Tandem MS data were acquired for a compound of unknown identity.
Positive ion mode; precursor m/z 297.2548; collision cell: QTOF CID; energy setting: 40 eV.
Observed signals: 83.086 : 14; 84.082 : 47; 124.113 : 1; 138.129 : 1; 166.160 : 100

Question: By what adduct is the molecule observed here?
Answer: [M+H]+
Question: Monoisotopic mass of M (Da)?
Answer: 296.2464
Question: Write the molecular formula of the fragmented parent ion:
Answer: C17H33N2O2+
Question: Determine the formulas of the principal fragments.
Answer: 166.160 C11H20N+, 84.082 C5H10N+, 83.086 C6H11+
Question: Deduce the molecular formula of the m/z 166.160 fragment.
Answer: C11H20N+
Question: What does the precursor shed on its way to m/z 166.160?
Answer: C6H13NO2
Question: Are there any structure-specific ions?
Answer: 84.082 = tetrahydropyridinium (piperidine type)
Question: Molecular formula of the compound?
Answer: C17H32N2O2
Question: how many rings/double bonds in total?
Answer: 3
Question: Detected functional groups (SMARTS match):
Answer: alcohol, secondary amine, tertiary amine, piperidine
Question: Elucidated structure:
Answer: CC1OCCC1(O)CNC1CCN(C2CCCCC2)CC1
